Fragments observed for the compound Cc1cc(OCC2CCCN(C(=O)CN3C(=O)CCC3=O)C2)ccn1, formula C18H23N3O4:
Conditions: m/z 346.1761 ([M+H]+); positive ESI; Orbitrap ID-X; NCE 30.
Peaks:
Tall (above 30% of base peak)	98.096 [C6H12N+], 237.123 [C12H17N2O3+]
Medium (5-30%)	81.069 [C6H9+], 110.060 [C6H8NO+], 112.039 [C5H6NO2+], 140.034 [C6H6NO3+]
Short (below 5%)	44.049 [C2H6N+], 346.176 [C18H24N3O4+]
